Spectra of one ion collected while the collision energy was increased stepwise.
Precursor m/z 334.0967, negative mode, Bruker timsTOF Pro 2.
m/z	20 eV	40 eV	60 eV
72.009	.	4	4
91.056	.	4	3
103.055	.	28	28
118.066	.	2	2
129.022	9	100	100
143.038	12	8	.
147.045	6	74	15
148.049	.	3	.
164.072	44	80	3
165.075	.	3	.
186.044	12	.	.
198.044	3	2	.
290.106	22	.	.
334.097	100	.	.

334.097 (C16H17ClN3O3-) dominates at low energy and 129.022 (C5H6ClN2-) at high energy.
Question: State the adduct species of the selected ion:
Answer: [M-H]-
Question: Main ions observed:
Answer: 290.106 C15H17ClN3O-, 186.044 C7H9ClN3O-, 164.072 C9H10NO2-, 147.045 C9H7O2-, 143.038 C6H8ClN2-, 129.022 C5H6ClN2-, 103.055 C8H7-
Question: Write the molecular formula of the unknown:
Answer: C16H18ClN3O3
Question: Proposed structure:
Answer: Cc1nn(CC(=O)NC(Cc2ccccc2)C(=O)O)c(C)c1Cl
